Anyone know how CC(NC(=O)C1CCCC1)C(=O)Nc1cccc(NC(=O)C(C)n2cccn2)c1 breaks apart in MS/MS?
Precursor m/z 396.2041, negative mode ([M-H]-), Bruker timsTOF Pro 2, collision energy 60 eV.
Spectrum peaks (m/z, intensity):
s 30-100% at m/z 107.062 [C6H7N2-] 133.041 [C7H5N2O-].
m 5-30% at m/z 67.031 [C3H3N2-] 119.061 [C7H7N2-] 146.048 161.072 [C9H9N2O-] 178.098 [C9H12N3O-] 204.078 [C10H10N3O2-] 229.110 [C12H13N4O-] 232.109 [C12H14N3O2-].
w 0-5% at m/z 138.067 [C6H8N3O-] 159.055 [C9H7N2O-] 187.051 [C10H7N2O2-].
